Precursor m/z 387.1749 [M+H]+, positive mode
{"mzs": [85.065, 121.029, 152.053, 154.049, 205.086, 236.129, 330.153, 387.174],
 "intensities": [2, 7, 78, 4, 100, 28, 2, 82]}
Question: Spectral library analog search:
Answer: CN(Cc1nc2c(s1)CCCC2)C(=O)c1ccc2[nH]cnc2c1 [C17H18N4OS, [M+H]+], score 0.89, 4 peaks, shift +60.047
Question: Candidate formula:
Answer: C21H26N2O3S
Question: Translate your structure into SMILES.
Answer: CN(Cc1nc2c(s1)CCCC2)C(=O)c1ccc(OCC2CCCO2)cc1
Question: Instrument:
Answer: Bruker timsTOF Pro 2
Question: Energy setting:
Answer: 20 eV
Question: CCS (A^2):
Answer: 205.0
